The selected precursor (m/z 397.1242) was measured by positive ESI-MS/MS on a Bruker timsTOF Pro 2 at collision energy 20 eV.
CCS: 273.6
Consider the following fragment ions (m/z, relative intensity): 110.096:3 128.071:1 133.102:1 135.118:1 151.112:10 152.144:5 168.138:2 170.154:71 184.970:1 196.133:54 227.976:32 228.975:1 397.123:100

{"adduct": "[M+H]+", "formula": "C17H25BrN4O2", "fragments": "227.976 C7H7BrN3O+; 196.133 C11H18NO2+; 170.154 C10H20NO+; 152.144 C10H18N+; 151.112 C10H15O+", "smiles": "CC(NC(=O)N1CCCC(C2CCCCO2)C1)c1ncc(Br)cn1"}
